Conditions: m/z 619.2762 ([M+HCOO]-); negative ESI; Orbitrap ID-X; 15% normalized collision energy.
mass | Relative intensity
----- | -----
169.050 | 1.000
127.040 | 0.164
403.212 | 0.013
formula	C31H42O10
class	Lipids and lipid-like molecules > Steroids and steroid derivatives > Steroid lactones
smiles	CC(=O)OC1CC(C)OC2OC3CC4CCC5C(CCC6(C)C(C7=CC(=O)OC7)CCC56O)C4(C=O)CC3OC12O
name	Asclepin
main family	Apocynaceae
